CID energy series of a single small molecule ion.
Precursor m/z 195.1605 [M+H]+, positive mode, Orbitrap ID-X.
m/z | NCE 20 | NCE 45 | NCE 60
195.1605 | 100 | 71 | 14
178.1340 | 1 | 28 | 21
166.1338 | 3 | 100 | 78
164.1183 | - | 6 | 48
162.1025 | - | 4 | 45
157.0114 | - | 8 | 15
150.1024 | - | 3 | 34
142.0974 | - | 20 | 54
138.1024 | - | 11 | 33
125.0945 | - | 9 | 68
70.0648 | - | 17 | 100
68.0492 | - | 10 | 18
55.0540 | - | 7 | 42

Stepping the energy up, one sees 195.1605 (C10H19N4+) lose its lead to 70.0648 (C4H8N+).
{"fragments": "178.1340 C10H16N3+, 166.1338 C9H16N3+, 164.1183 C9H14N3+, 162.1025 C9H12N3+, 150.1024 C8H12N3+, 138.1024 C7H12N3+, 125.0945 C6H11N3+, 70.0648 C4H8N+", "formula": "C10H18N4", "smiles": "n12c(nnc1C(C)C)CCC(CN)C2"}
